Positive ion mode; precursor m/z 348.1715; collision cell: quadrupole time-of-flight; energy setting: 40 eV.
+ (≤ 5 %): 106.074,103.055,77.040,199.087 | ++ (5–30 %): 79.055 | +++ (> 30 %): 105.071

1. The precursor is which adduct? [M+H]+
2. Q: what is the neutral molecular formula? C21H21N3O2
3. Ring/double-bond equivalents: 13
4. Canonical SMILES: c1cc(-c2noc(C3CC(=O)N(Cc4ccc(C)cc4)C3)n2)ccc1C
